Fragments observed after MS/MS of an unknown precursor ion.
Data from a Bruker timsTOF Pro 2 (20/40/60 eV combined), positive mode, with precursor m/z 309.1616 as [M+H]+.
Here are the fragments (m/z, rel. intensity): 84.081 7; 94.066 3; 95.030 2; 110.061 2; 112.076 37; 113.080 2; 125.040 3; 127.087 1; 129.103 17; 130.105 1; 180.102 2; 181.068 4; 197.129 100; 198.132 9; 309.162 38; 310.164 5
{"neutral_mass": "308.1536", "fragments": "197.129 C10H17N2O2+; 181.068 C10H10FO2+; 129.103 C6H13N2O+; 112.076 C6H10NO+; 84.081 C5H10N+", "diagnostic_ions": "84.081 = tetrahydropyridinium (piperidine type)", "formula": "C16H21FN2O3", "rdbe": "7", "groups": "amide; benzene ring; piperidine; aryl fluoride", "smiles": "NC(=O)C1CCN(C(=O)CCCOc2ccc(F)cc2)CC1", "name": "1-[4-(4-fluorophenoxy)butanoyl]piperidine-4-carboxamide"}
